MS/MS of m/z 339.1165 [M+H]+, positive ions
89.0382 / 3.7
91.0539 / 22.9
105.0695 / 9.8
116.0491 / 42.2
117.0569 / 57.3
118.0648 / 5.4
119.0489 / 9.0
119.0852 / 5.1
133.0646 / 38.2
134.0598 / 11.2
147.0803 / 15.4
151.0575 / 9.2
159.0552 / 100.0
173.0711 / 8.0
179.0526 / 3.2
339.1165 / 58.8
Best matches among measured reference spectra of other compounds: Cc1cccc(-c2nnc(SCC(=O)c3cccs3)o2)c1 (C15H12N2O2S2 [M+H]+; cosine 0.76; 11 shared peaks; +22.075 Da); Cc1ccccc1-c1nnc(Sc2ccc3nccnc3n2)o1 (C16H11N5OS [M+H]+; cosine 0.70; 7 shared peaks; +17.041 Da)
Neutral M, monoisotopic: 338.1089
Give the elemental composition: C19H18N2O2S
Structure, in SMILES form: Cc1ccc(C)cc1C(=O)CSc1nnc(-c2ccccc2C)o1
MS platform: Orbitrap ID-X
Collision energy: NCE 20/30/60 merged
